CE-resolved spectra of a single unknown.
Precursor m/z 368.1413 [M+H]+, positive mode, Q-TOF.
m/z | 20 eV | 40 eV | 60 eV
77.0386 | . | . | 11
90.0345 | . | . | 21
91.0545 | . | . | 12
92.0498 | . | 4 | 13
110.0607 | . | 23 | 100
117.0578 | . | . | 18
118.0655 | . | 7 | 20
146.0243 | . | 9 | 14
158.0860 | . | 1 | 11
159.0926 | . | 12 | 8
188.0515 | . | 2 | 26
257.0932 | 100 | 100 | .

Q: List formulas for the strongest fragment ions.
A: 257.0932 C14H13N2O3+; 118.0655 C8H8N+; 117.0578 C8H7N+; 92.0498 C6H6N+; 77.0386 C6H5+
Q: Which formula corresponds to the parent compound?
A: C20H18FN3O3
Q: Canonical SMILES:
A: Cc1noc(C)c1CC(=O)Nc1cccc(C(=O)Nc2cccc(F)c2)c1
